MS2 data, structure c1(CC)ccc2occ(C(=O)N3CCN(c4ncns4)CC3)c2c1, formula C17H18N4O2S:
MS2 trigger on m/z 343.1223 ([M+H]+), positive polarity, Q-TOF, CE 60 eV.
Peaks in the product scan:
91.055:218[C7H7+] 102.047:107[C8H6+] 115.055:410[C9H7+] 117.071:118[C9H9+] 130.042:428[C4H8N3S+] 158.037:130 173.060:999[C11H9O2+]
CCS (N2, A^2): 182.5
